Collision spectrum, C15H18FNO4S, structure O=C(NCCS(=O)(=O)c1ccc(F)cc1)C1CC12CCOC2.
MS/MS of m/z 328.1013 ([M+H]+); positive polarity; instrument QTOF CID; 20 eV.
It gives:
77.0385/4 C6H5+,
79.0547/9 C6H7+,
81.0700/4 C6H9+,
95.0499/19,
97.0654/14 C6H9O+,
107.0498/36,
125.0606/36,
150.0934/2,
204.0492/100 C8H11FNO2S+,
206.0472/5 C7H12NO4S+,
230.0283/5 C9H9FNO3S+,
298.0908/21 C14H17FNO3S+,
310.0900/20 C15H17FNO3S+,
328.1012/97 C15H19FNO4S+
CCS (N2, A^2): 175.2
